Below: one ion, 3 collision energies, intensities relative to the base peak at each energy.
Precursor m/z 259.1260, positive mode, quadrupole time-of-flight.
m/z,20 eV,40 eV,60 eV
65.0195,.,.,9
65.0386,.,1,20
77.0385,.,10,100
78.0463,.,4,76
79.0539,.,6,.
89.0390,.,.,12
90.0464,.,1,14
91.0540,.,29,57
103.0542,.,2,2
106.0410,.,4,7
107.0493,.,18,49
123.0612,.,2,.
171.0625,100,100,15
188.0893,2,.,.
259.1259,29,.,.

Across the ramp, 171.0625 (C9H9F2O+) is the base peak at the low end and 77.0385 (C6H5+) at the high end.
ADDUCT: [M+H]+
FRAGMENTS: 171.0625 C9H9F2O+, 107.0493 C7H7O+, 91.0540 C7H7+, 90.0464 C7H6+, 89.0390 C7H5+, 78.0463 C6H6+, 77.0385 C6H5+, 65.0386 C5H5+
FORMULA: C12H16F2N2O2
SMILES: N(Cc1cccc(OCC(F)F)c1)C(=O)NCC
